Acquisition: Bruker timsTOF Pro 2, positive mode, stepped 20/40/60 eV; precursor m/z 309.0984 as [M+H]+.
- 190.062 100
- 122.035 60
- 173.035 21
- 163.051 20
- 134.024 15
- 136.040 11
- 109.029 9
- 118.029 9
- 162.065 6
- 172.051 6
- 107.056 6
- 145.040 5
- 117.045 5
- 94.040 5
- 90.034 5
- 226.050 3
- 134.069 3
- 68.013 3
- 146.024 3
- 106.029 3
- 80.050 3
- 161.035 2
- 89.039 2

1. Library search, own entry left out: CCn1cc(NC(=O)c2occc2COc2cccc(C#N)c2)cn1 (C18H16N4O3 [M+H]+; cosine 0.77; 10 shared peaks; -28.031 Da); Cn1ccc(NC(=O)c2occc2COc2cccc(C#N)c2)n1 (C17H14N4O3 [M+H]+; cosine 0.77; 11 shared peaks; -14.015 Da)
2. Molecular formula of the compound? C16H12N4O3
3. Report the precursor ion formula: C16H13N4O3+
4. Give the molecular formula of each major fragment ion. 190.062 C9H8N3O2+; 173.035 C9H5N2O2+; 172.051 C9H6N3O+; 162.065 C8H8N3O+; 118.029 C7H4NO+; 109.029 C6H5O2+; 94.040 C4H4N3+; 90.034 C6H4N+
5. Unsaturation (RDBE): 13
6. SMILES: N#Cc1cccc(OCc2ccoc2C(=O)Nc2cn[nH]c2)c1
